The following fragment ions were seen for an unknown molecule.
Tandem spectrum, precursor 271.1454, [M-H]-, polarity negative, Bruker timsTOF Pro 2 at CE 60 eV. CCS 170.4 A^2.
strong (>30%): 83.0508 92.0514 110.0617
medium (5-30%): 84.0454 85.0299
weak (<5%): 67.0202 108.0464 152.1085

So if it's [M-H]-, the molecule itself is 271.1454 + 1.0073 = 272.1527 Da.
10 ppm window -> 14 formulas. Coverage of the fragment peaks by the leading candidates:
C16H20N2O2 +0.7 ppm, 100%
C13H21FN2O3 -3.5 ppm, 100%
C9H17FN8O +6.4 ppm, 100%
Parsimony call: C16H20N2O2 (+0.7 ppm, RDBE 8) beats C13H21FN2O3, which covers the fragments equally but needs more heteroatom kinds.
Can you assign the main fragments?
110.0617 C6H8NO-, loss of C10H11NO
92.0514 C6H6N-, loss of C10H13NO2
84.0454 C4H6NO-, loss of C12H13NO
83.0508 C5H7O-, loss of C11H12N2O
Candidate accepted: O=C(Nc1ccccc1)C1CCN(C(=O)C2CC2)CC1, C16H20N2O2.
